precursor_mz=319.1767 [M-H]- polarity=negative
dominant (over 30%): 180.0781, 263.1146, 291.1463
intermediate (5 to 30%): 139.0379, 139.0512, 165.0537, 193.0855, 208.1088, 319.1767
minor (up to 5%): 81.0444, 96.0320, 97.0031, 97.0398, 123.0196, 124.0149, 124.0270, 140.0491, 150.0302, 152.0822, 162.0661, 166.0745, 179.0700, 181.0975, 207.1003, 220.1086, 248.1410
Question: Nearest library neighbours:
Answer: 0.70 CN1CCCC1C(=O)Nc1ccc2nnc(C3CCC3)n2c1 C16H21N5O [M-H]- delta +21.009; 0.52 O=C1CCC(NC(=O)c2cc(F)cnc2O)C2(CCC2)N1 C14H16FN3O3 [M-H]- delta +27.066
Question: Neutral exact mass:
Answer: 320.1848
Question: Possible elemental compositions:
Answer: C11H25ClN8O (0.0 ppm), C11H24F4N4O2 (+1.4 ppm), C16H24N4O3 (-2.7 ppm), C12H20N10O (+5.7 ppm), C12H28N6S2 (+7.2 ppm); 21 CHNOPSFCl formulas within 10 ppm
Question: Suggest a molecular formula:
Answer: C16H24N4O3
Question: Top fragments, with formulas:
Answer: 291.1463 C14H19N4O3-, 263.1146 C12H15N4O3-, 180.0781 C8H10N3O2-
Question: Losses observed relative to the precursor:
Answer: C2H4 (ethylene) to 291.1463
Question: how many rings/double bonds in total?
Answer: 7
Question: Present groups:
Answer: amide, pyrazole
Question: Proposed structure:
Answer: N(C(=O)c1nn(C)c(C(=O)NC2(C)CCC2)c1O)C1(C)CCC1
Question: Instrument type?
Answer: Bruker timsTOF Pro 2
Question: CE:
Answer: 40 eV
Question: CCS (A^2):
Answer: 186.1
